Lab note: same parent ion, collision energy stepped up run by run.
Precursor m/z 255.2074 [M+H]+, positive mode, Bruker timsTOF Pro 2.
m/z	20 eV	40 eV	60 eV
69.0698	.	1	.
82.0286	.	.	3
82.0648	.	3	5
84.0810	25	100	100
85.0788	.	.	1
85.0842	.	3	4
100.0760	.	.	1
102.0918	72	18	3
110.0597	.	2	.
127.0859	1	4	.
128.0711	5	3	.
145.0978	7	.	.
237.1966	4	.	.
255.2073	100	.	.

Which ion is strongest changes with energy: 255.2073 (C14H27N2O2+) at the low end, 84.0810 (C5H10N+) at the high end.
Formula	C14H26N2O2
Smiles	CC1CCCC(NC(=O)N2CCCC(O)C2)CC1
